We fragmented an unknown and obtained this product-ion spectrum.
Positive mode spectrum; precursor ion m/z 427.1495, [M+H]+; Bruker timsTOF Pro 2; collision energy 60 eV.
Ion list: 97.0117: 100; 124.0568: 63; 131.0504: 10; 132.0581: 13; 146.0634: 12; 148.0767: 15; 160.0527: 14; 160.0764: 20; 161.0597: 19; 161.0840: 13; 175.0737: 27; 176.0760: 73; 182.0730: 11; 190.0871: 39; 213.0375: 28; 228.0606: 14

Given [M+H]+, one obtains M = 427.1495 - 1.0073 = 426.1422 Da.
Accurate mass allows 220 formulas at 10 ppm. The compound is C23H23FN2O3S (+2.1 ppm, 13 rings plus double bonds).
Proposed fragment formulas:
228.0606 C14H12OS+, loss of C9H12FN2O2
175.0737 C11H11O2+, loss of C12H13FN2OS
161.0840 C10H11NO+, loss of C13H13FNO2S
161.0597 C10H9O2+, loss of C13H15FN2OS
124.0568 C7H7FN+, loss of C16H17NO3S
Spectrum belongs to 2-[6,7-dimethoxy-1-(thiophen-2-yl)-1,2,3,4-tetrahydroisoquinolin-2-yl]-N-(2-fluorophenyl)acetamide (C23H23FN2O3S); structure given as c1c2c(cc(OC)c1OC)C(c1cccs1)N(CC(=O)Nc1ccccc1F)CC2.
